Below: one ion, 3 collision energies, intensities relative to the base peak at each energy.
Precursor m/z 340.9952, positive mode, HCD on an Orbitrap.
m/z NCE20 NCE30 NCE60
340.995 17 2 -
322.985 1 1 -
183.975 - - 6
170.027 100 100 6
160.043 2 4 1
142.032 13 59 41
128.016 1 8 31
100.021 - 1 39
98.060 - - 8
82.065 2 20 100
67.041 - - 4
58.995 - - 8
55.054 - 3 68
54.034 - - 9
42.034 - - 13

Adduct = [M+H]+
Fragments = 170.027 C7H8NO2S+, 142.032 C6H8NOS+, 128.016 C5H6NOS+, 100.021 C4H6NS+, 42.034 C2H4N+
Formula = C13H13BrN2O2S
Smiles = Cc1nc(SCC(=O)Nc2ccccc2Br)oc1C
